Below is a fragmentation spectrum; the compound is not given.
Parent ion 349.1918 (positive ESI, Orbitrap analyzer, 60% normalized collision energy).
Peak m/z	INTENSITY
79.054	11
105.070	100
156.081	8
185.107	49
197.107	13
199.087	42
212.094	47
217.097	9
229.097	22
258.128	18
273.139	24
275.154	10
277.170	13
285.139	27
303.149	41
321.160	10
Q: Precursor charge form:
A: [M+H]+
Q: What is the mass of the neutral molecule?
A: 348.1838
Q: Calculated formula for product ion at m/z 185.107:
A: C12H13N2+
Q: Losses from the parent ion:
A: C2H6O (ethanol) to 303.149
Q: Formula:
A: C22H24N2O2
Q: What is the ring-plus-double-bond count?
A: 12
Q: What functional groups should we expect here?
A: ester; benzene ring; pyridine
Q: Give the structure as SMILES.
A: CCOC(=O)c1cnc2c(C)cc(C)cc2c1NCCc1ccccc1
